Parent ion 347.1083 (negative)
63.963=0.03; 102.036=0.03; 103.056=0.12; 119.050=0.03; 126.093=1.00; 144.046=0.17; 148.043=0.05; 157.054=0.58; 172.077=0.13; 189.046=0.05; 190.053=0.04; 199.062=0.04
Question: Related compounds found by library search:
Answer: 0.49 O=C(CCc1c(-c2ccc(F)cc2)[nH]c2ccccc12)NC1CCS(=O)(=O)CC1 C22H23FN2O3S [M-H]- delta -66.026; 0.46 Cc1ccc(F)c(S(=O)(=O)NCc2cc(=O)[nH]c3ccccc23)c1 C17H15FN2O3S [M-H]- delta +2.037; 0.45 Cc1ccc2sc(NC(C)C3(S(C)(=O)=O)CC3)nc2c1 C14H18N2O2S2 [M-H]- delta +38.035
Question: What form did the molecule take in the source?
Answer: [M-H]-
Question: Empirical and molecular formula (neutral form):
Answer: C17H20N2O4S
Question: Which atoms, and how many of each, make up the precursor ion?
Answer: C17H19N2O4S-
Question: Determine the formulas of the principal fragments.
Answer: 148.043 C5H10NO2S-; 144.046 C9H6NO-; 126.093 C7H12NO-
Question: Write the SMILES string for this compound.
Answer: O=C(CS(=O)(=O)Cc1cc(-c2ccccc2)on1)NC1CCCC1
Question: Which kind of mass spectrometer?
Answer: Bruker timsTOF Pro 2
Question: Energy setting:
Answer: 40 eV
Question: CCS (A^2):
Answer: 181.1
